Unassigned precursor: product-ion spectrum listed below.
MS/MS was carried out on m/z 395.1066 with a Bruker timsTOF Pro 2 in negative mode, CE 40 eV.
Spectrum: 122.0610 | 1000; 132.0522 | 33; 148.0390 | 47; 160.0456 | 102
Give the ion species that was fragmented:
[M+HCOO]-
Mass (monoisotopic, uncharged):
350.1078
Write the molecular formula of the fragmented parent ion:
C18H17F2N2O6-
So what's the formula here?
C17H16F2N2O4
Total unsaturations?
10
Write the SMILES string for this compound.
c12cc(CNC(=O)NCc3ccccc3OC(F)F)ccc1OCO2
